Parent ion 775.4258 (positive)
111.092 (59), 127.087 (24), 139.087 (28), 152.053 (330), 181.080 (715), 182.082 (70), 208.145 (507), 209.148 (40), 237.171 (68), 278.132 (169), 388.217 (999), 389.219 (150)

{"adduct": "[2M+H]+", "formula": "C20H29N5OS", "fragments": "388.217 C20H30N5OS+, 208.145 C11H18N3O+, 181.080 C9H13N2S+", "groups": "lactam; secondary amine; pyrazole; thiazole", "smiles": "Cc1nn(C)c(C)c1C1C(CNCc2cnc(C3CCC3)s2)CC(=O)N1C", "instrument": "Bruker timsTOF Pro 2", "collision_energy": "40 eV", "ccs": "282.0"}
